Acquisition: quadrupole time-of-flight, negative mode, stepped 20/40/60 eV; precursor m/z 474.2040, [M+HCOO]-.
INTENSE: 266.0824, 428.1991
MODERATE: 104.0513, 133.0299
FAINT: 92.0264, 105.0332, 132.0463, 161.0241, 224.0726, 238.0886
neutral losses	CH2O2 (formic acid from the adduct) to 428.1991
formula	C26H27N3O3
smiles	O=C(NCc1ccccc1)c1cccc(OCC(=O)N2CCN(c3ccccc3)CC2)c1
